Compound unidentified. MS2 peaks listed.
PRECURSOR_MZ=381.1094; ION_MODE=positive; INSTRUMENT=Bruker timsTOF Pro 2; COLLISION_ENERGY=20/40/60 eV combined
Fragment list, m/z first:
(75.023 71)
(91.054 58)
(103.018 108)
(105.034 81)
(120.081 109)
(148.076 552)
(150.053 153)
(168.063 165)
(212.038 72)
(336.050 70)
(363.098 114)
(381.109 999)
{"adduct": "[M+H]+", "diagnostic_ions": "105.034 = benzoyl", "formula": "C15H19F3N2O4S", "rdbe": "6", "groups": "amide; alcohol; sulfonamide; benzene ring; piperidine; trifluoromethyl", "smiles": "CN(C)C(=O)c1cccc(S(=O)(=O)N2CCC(O)(C(F)(F)F)CC2)c1"}
